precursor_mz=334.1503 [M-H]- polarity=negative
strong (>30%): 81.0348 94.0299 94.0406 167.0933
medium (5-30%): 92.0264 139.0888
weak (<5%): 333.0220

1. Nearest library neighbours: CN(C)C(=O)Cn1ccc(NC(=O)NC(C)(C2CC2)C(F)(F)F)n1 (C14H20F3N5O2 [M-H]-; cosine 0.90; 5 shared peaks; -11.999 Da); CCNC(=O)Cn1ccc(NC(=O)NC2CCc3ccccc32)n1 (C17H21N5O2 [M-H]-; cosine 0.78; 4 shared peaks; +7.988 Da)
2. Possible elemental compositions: C14H25NO8 (-1.3 ppm), C13H20F3N5O2 (+2.0 ppm), C12H25ClF3N3O2 (-3.5 ppm), C10H21N7O6 (+6.7 ppm), C15H23F2NO5 (+9.4 ppm); 33 CHNOPSFCl formulas within 10 ppm
3. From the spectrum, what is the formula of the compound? C13H20F3N5O2
4. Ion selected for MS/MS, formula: C13H19F3N5O2-
5. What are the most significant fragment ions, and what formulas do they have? 167.0933 C7H11N4O-, 94.0406 C4H4N3-, 81.0348 C5H5O-
6. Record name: N,N-dimethyl-2-(3-{[(1,1,1-trifluoro-2-methylbutan-2-yl)carbamoyl]amino}-1H-pyrazol-1-yl)acetamide
7. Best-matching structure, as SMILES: CCC(C)(NC(=O)Nc1ccn(CC(=O)N(C)C)n1)C(F)(F)F
8. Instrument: Bruker timsTOF Pro 2
9. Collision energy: 20/40/60 eV combined
10. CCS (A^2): 179.1
